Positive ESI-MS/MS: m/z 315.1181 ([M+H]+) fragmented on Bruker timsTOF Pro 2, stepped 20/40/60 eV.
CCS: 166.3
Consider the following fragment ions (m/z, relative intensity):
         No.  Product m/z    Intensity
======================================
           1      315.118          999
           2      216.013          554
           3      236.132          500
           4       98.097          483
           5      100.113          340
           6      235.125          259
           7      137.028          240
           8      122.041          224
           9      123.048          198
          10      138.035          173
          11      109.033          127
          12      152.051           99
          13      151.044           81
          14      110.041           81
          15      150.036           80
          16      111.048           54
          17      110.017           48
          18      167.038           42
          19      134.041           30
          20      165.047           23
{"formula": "C14H19FN2O3S", "groups": "amide, aniline nitrogen, sulfonamide, benzene ring, piperidine, aryl fluoride", "smiles": "CC1CCCN(C(=O)c2cc(F)ccc2NS(C)(=O)=O)C1"}
